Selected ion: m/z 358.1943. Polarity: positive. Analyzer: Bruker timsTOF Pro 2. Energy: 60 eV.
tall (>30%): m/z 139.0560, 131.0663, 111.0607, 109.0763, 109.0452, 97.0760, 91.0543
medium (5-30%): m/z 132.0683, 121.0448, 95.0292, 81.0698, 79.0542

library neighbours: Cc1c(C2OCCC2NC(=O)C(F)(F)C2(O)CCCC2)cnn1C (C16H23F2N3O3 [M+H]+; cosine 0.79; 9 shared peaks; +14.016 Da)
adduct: [M+H]+
formula: C17H25F2N3O3
groups: amide, alcohol, pyrazole
smiles: Cc1nn(C)cc1C1OCCC1NC(=O)C(F)(F)C1(O)CCCCC1
name: N-[(2R,3S)-2-(1,3-dimethyl-1H-pyrazol-4-yl)oxolan-3-yl]-2,2-difluoro-2-(1-hydroxycyclohexyl)acetamide
